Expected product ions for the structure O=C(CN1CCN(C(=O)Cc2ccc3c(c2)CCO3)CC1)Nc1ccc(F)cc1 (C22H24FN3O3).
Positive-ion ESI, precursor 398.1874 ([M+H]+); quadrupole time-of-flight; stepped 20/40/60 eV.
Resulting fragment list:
ABUNDANT: [99.092 [C5H11N2+]	133.065 [C9H9O+]	238.135 [C12H17FN3O+]	398.188 [C22H25FN3O3+]]
LESS ABUNDANT: [70.065 [C4H8N+]	105.070 [C8H9+]	259.144 [C15H19N2O2+]]
LOW ABUNDANCE: [79.054 [C6H7+]]
